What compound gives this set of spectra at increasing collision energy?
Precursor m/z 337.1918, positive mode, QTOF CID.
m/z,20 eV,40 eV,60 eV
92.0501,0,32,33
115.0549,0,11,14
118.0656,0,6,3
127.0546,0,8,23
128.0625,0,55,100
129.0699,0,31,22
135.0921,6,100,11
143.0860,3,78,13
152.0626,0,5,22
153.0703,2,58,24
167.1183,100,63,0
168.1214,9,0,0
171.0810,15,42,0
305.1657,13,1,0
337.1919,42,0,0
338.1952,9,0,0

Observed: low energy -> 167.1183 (C9H15N2O+) base peak; high energy -> 128.0625 (C10H8+) base peak.
ADDUCT	[M+H]+
FORMULA	C21H24N2O2
NAME	N-(2-methoxyethyl)-N-[(pyridin-2-yl)methyl]-2',3'-dihydrospiro[cyclopropane-1,1'-indene]-3-carboxamide
SMILES	n1ccccc1CN(CCOC)C(=O)C1CC12CCc1ccccc12
